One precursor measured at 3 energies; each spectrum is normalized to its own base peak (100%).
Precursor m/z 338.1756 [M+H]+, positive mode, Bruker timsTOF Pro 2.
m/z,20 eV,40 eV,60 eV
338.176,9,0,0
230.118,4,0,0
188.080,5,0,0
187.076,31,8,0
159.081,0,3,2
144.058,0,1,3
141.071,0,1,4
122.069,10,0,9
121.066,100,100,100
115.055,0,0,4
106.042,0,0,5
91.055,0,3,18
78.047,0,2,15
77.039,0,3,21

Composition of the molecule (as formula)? C21H23NO3. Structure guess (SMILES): COc1ccc(CN(C)C(=O)C2CC23CCOc2ccccc23)cc1. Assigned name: (3'R,4S)-N-[(4-methoxyphenyl)methyl]-N-methyl-2,3-dihydrospiro[1-benzopyran-4,1'-cyclopropane]-3'-carboxamide.
